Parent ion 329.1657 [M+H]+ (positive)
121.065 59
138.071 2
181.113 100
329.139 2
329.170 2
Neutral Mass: 328.1587
Formula: C19H21FN2O2
Fragments: 181.113 C10H14FN2+, 121.065 C8H9O+
Rdbe: 10
Smiles: COc1ccccc1CC(=O)N1CCN(c2ccc(F)cc2)CC1
Instrument: Orbitrap ID-X
Collision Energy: NCE 30%
